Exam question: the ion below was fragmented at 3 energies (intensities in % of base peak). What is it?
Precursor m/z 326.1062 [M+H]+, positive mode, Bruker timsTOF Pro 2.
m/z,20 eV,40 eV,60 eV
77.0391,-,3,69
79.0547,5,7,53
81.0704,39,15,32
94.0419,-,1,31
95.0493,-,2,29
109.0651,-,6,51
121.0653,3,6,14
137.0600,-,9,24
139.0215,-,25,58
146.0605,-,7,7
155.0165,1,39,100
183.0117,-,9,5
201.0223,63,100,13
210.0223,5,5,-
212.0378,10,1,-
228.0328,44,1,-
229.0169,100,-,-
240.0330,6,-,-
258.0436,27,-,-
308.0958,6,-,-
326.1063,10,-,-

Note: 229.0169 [C9H9O5S+] is the top peak at low CE, replaced by 155.0165 [C7H7O2S+] once the energy is high.
formula	C15H19NO5S
smiles	c1cc(OC)cc(CC(=O)O)c1S(=O)(=O)N1CC=C(C)CC1
